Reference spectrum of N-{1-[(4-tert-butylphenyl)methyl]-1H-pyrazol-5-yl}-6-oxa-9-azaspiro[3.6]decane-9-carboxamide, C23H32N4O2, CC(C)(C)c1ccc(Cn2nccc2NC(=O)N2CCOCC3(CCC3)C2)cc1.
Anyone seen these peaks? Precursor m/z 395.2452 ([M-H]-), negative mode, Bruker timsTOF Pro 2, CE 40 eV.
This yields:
110.0980	100
254.1306	34
83.0506	29
395.2462	13
140.1084	10
228.1513	7
81.0346	5
Ion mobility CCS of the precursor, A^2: 205.0
